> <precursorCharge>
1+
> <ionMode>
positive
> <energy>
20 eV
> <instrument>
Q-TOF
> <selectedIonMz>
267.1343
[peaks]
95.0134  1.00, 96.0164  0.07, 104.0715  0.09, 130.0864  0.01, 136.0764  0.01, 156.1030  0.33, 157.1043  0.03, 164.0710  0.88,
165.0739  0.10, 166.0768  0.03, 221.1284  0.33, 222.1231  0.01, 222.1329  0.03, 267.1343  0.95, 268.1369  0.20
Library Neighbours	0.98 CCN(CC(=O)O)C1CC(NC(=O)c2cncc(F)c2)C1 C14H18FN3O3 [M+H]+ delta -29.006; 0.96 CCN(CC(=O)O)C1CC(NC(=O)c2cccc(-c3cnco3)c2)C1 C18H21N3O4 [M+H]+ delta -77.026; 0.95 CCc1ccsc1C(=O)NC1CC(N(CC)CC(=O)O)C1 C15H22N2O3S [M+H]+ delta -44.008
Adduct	[M+H]+
Formula	C13H18N2O4
Smiles	c1cc(C(=O)NC2CC(N(CC)CC(=O)O)C2)co1
Name	2-{ethyl[3-(furan-3-amido)cyclobutyl]amino}acetic acid
